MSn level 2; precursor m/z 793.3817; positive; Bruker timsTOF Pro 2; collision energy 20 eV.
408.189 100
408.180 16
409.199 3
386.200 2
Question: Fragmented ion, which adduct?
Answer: [2M+Na]+
Question: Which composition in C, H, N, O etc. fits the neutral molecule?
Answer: C19H26F3N3O2
Question: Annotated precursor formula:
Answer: C38H52F6N6NaO4+
